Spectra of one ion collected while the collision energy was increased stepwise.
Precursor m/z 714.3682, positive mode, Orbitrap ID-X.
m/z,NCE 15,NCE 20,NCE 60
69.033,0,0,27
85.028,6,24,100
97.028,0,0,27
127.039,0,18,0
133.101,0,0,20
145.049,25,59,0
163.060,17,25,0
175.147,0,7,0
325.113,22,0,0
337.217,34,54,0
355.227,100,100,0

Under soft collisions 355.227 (C23H31O3+) leads; under hard collisions 85.028 (C4H5O2+) leads.
1. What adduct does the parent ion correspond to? [M+NH4]+
2. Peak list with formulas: 355.227 C23H31O3+; 337.217 C23H29O2+; 325.113 C12H21O10+; 163.060 C6H11O5+; 145.049 C6H9O4+; 133.101 C10H13+; 127.039 C6H7O3+; 97.028 C5H5O2+
3. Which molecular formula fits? C35H52O14
4. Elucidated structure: CC12CCC(OC3OC(CO)C(O)C(OC4OC(CO)C(O)C(O)C4O)C3O)CC1=CCC1C2CCC2(C)C(=C3COC(=O)C3)CCC12O
